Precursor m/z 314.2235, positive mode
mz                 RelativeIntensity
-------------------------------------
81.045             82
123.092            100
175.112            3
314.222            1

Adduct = [M+H]+
Neutral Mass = 313.2154
Formula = C19H27N3O
Fragments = 123.092 C7H11N2+; 81.045 C4H5N2+
Smiles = COc1ccc2c(c1)CCCC2CNCc1cnn(C(C)C)c1
Instrument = Bruker timsTOF Pro 2
Collision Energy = 20/40/60 eV combined
Ccs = 180.6
